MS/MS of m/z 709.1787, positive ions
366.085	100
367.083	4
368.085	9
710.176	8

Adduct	[2M+Na]+
Formula	C15H14ClN7O
Instrument	Bruker timsTOF Pro 2
Collision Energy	20 eV
Ccs	267.4
